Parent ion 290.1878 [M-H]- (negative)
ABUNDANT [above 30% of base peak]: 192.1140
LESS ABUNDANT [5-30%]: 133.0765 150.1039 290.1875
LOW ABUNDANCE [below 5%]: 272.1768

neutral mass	291.1947
formula	C16H25N3O2
groups	amide, alcohol, piperidine, imidazole
smiles	O=C(CC1(O)CCCCC1)N1CCCCC1c1ncc[nH]1
instrument	Bruker timsTOF Pro 2
collision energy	20 eV
ccs	169.7
